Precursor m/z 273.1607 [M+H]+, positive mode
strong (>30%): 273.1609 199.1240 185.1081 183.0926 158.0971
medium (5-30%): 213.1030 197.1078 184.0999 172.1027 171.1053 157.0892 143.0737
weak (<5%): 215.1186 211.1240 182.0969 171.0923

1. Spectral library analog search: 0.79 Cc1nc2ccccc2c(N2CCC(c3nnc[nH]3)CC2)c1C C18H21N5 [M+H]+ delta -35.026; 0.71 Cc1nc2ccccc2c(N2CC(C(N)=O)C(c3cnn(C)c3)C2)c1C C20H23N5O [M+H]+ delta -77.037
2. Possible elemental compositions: C13H21FN2O3 (-0.7 ppm), C8H22ClFN6O (+2.4 ppm), C15H25ClO2 (-3.2 ppm), C16H20N2O2 (+3.5 ppm), C9H17FN8O (+9.1 ppm); 15 CHNOPSFCl formulas within 10 ppm
3. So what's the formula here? C16H20N2O2
4. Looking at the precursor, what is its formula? C16H21N2O2+
5. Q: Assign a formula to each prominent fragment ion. 199.1240 C13H15N2+, 185.1081 C12H13N2+, 183.0926 C12H11N2+, 158.0971 C11H12N+, 143.0737 C10H9N+
6. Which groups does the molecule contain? alcohol; benzene ring; pyridine; morpholine
7. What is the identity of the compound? [4-(2,3-dimethylquinolin-4-yl)morpholin-2-yl]methanol
8. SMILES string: Cc1nc2ccccc2c(N2CCOC(CO)C2)c1C
9. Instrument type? Bruker timsTOF Pro 2
10. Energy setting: 40 eV
